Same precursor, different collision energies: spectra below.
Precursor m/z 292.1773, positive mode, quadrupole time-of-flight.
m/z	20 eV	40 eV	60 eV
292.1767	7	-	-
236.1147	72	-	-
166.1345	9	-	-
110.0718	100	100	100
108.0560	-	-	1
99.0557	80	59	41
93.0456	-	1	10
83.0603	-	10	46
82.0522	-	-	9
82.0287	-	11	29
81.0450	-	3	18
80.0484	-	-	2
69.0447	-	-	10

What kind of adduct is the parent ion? [M+H]+. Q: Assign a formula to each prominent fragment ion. 236.1147 C10H14N5O2+, 110.0718 C5H8N3+, 99.0557 C4H7N2O+, 83.0603 C4H7N2+, 82.0287 C4H4NO+, 81.0450 C4H5N2+. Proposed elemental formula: C14H21N5O2. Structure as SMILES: Cc1cc(NC(=O)C(C)Nc2cnn(C(C)(C)C)c2)on1.
